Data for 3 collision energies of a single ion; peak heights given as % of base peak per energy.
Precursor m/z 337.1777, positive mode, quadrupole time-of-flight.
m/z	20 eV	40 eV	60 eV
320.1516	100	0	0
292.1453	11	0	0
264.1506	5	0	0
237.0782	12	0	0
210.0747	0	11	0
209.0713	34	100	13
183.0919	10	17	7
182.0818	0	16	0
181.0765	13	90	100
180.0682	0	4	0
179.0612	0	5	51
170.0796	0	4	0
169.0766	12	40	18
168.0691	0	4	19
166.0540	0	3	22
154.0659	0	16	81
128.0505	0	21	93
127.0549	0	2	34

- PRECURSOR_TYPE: [M+H]+
- What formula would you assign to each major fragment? 320.1516 C18H18N5O+, 237.0782 C13H9N4O+, 128.0505 C9H6N+
- Based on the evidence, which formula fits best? C18H20N6O
- Annotated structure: Cc1c(C(=O)NCC(N)C2CC2)nnn1-c1cccc2ncccc12
